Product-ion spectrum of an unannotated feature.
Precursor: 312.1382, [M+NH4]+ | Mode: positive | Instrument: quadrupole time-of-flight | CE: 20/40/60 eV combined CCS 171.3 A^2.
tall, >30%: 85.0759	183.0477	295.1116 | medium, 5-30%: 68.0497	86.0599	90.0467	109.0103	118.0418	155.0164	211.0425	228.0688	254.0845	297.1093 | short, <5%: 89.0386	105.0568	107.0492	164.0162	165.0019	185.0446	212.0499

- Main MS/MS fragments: 295.1116 C14H19N2O3S+; 228.0688 C10H14NO3S+; 211.0425 C10H11O3S+; 183.0477 C9H11O2S+; 85.0759 C4H9N2+
- Which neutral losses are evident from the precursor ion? H3N (ammonia from the adduct) to 295.1116
- Predicted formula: C14H18N2O3S
- Double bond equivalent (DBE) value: 7
- Translate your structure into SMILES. CCS(=O)(=O)c1cccc(CC(=O)NC(C)CC#N)c1
